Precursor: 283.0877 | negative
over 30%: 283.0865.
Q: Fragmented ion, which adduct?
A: [M-H]-
Q: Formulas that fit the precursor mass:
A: C19H12N2O (0.0 ppm), C13H17ClF4 (-1.8 ppm), C11H16N4O3S (+2.3 ppm), C9H18F2N4S2 (+3.1 ppm), C7H15F2N6O2P (-4.4 ppm); 18 CHNOPSFCl formulas within 5 ppm
Q: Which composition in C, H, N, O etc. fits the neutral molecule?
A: C19H12N2O
Q: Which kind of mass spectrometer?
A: Orbitrap ID-X
Q: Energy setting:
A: NCE 20%
